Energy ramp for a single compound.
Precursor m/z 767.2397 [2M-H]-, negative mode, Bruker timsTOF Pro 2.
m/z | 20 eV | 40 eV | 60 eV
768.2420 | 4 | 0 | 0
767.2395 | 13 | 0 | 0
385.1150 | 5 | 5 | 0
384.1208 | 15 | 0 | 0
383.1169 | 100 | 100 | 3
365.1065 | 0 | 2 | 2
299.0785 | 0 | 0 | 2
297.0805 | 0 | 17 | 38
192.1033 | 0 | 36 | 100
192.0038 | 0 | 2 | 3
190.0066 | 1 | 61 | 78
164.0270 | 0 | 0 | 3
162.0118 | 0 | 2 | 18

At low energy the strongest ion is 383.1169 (C21H20ClN2O3-), but at high energy 192.1033 (C11H14NO2-) outgrows it.
FORMULA: C21H21ClN2O3
SMILES: c1cc(Cl)cc2[nH]cc(CC(=O)N(Cc3ccccc3)CC(C)C(=O)O)c12
